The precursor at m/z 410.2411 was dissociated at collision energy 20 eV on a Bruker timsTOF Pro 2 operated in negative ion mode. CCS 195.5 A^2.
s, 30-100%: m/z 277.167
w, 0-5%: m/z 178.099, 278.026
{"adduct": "[M+HCOO]-", "candidate_formulas": "C18H31N5O3 (+0.6 ppm), C18H34ClF2N3 (+5.4 ppm), C14H35N7S2 (+9.2 ppm), C13H29F2N9O (-9.4 ppm); 17 CHNOPSFCl formulas within 10 ppm", "formula": "C18H31N5O3", "fragments": "277.167 C14H21N4O2-; 178.099 C9H12N3O-", "rdbe": "6", "groups": "amide; alcohol; urea; piperidine; pyrazole", "smiles": "Cc1nn(C)c(C)c1CCNC(=O)N1CCCC(O)(CC(=O)N(C)C)C1"}
